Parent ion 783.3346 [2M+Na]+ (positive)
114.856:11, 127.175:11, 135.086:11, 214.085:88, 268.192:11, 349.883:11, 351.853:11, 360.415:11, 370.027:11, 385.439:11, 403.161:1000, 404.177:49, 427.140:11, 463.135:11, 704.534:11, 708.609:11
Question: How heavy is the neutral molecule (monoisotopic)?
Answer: 380.1712
Question: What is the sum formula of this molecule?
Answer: C20H23F3N2O2
Question: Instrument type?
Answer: Bruker timsTOF Pro 2
Question: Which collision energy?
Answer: 60 eV
Question: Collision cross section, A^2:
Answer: 255.1
